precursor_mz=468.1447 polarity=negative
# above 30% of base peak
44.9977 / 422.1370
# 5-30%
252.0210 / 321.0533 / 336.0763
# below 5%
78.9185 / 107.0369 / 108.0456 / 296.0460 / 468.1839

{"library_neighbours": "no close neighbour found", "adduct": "[M+HCOO]-", "neutral_mass": "423.1462", "candidate_formulas": "C22H22ClN5O2 (+0.7 ppm), C21H30NO2PS2 (+2.2 ppm), C12H22FN9O5S (+3.9 ppm); 87 CHNOPSFCl formulas within 5 ppm", "formula": "C22H22ClN5O2", "class": "Organoheterocyclic compounds > Benzodiazepines > 1,4-benzodiazepines", "smiles": "CCNC(=O)CC1N=C(c2ccc(Cl)cc2)c2cc(OC)ccc2-n2c(C)nnc21", "instrument": "Orbitrap ID-X", "collision_energy": "merged NCE 15/20/60"}
